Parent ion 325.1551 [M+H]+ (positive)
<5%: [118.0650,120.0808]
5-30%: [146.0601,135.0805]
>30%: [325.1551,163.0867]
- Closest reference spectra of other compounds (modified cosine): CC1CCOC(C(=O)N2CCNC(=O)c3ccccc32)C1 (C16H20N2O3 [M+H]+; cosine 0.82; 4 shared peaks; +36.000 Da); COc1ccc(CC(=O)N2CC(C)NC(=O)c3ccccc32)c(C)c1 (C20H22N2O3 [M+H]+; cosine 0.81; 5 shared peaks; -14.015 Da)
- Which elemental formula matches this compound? C19H20N2O3
- Product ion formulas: 163.0867 C9H11N2O+; 146.0601 C9H8NO+; 135.0805 C9H11O+
- Sum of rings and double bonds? 11
- Molecular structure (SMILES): COc1cc(CC(=O)Nc2cccc3c2CCNC3=O)ccc1C
- Putative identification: 2-(3-methoxy-4-methylphenyl)-N-(1-oxo-1,2,3,4-tetrahydroisoquinolin-5-yl)acetamide
- Instrument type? Orbitrap ID-X
- Collision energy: 20% (normalized)
